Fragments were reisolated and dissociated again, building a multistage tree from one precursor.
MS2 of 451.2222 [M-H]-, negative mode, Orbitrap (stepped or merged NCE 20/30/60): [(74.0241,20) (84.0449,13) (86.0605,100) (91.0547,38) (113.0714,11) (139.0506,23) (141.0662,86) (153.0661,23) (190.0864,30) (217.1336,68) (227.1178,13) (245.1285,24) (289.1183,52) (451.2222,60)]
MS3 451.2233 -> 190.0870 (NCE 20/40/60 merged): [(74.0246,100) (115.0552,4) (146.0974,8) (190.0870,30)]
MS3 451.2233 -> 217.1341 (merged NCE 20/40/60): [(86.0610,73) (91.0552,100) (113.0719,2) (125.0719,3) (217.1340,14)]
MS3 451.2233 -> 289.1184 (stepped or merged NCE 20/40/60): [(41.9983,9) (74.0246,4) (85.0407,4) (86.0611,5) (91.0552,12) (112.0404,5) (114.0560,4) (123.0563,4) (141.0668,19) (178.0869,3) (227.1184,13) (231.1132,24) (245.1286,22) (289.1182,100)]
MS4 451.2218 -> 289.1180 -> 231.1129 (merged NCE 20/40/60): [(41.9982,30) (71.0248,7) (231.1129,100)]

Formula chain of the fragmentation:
C26H31N2O5- -(C15H19NO3)-> C11H12NO2-
C26H31N2O5- -(C13H14O4)-> C13H17N2O-
C26H31N2O5- -(C11H14O)-> C15H17N2O4- -(C2H2O2)-> C13H15N2O2-
formula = C26H32N2O5
class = Organic acids and derivatives > Peptidomimetics > Peptoid-peptide hybrids
smiles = CCOC(=O)C(CCc1ccccc1)NC(C)C(=O)N(CC(=O)O)C1Cc2ccccc2C1
name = Delapril
